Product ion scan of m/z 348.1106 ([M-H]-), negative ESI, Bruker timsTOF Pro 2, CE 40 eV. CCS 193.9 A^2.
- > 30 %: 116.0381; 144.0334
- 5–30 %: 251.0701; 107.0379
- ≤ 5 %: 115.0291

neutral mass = 349.1175
formula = C18H15N5O3
fragments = 116.0381 C7H4N2-
smiles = Cc1nnc(COc2ccc(NC(=O)c3ccc4[nH]cnc4c3)cc2)o1
name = N-{4-[(5-methyl-1,3,4-oxadiazol-2-yl)methoxy]phenyl}-1H-1,3-benzodiazole-5-carboxamide
